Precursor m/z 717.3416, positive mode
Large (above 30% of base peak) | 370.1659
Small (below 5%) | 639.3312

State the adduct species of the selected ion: [2M+Na]+. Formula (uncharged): C17H22FN5O2. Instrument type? Bruker timsTOF Pro 2. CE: 60 eV. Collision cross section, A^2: 273.5.
